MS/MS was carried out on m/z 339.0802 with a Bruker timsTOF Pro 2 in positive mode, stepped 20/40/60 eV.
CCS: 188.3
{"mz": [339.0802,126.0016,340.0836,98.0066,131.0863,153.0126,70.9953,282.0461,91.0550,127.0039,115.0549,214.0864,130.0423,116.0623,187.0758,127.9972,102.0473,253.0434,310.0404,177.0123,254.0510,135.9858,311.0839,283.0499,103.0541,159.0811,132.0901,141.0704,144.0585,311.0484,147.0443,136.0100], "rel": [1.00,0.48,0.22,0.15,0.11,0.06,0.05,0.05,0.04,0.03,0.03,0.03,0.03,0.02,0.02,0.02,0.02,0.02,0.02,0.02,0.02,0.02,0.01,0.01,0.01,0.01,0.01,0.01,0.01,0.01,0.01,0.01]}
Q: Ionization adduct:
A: [M+H]+
Q: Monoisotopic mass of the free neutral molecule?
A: 338.0725
Q: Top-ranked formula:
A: C18H14N2O3S
Q: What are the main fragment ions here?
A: 282.0461 C15H10N2O2S+; 153.0126 C6H5N2OS+; 131.0863 C10H11+; 115.0549 C9H7+
Q: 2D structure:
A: CCCc1cc(=O)oc2cc(Oc3ncnc4ccsc34)ccc12
